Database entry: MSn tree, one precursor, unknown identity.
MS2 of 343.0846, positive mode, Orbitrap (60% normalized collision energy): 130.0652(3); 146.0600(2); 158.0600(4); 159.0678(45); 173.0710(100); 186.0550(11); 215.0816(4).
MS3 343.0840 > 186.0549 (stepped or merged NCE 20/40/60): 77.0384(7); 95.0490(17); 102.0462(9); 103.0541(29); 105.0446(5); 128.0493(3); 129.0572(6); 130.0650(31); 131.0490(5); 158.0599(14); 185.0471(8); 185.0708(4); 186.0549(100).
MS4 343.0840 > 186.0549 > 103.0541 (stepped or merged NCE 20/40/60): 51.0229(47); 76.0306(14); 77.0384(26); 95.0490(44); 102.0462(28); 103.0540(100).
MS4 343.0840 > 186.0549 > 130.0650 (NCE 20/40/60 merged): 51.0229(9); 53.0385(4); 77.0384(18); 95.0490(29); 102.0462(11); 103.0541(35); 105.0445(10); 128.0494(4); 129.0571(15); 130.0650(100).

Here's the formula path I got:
C18H16ClN2O3+ -(C7H8ClNO)-> C11H8NO2+ -(C2O2)-> C9H8N+
1. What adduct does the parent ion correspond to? [M+H]+
2. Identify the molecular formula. C18H15ClN2O3
3. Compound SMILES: c1cc(OCC(=O)NCc2cncc(-c3ccco3)c2)ccc1Cl
